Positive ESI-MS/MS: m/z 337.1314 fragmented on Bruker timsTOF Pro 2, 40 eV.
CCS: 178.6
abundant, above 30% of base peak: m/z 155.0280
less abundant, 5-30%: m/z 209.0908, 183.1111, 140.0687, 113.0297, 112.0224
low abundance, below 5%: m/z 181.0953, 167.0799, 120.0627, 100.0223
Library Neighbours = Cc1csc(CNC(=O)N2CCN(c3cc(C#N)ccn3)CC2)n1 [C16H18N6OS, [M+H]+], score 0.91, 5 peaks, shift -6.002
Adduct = [M+H]+
Formula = C13H19F3N4OS
Smiles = Cc1ncc(CNC(=O)N2CCN(C(C)C(F)(F)F)CC2)s1
Name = N-[(2-methyl-1,3-thiazol-5-yl)methyl]-4-(1,1,1-trifluoropropan-2-yl)piperazine-1-carboxamide
